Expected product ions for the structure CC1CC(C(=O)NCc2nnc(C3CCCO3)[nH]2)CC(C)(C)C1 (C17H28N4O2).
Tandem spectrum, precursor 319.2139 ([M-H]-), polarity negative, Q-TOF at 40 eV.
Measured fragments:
High: 167.0937 [C7H11N4O-] 168.1394 [C10H18NO-] 319.2149 [C17H27N4O2-] | Mid: 138.0673 [C6H8N3O-] 168.0804 | Low: 137.0830 [C6H9N4-]
CCS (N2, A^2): 193.6
